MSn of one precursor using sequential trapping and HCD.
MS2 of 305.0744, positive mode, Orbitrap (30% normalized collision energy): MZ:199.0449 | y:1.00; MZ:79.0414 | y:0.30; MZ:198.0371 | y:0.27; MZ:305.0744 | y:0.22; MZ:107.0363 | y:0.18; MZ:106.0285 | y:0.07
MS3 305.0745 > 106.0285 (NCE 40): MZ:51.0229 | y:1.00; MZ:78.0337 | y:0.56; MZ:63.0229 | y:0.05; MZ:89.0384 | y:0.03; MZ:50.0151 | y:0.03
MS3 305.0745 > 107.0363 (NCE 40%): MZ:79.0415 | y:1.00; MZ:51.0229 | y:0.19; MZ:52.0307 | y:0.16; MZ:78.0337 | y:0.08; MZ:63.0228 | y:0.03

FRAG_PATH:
C18H13N2OS+ -(C12H9NS)-> C6H4NO+
C18H13N2OS+ -(C12H8NS)-> C6H5NO+
Which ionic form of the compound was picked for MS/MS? [M+H]+
Chemical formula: C18H12N2OS
Substance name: 10H-phenothiazin-10-yl(pyridin-4-yl)methanone
Top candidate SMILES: O=C(c1ccncc1)N1c2ccccc2Sc2ccccc21
